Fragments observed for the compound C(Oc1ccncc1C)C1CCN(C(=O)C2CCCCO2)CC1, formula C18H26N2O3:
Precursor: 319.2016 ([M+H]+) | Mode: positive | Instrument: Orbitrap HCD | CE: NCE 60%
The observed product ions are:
- >30%: 98.0959, 85.0643
- 5-30%: 110.0595, 67.0538, 57.0695
- <5%: 43.0176, 44.0492
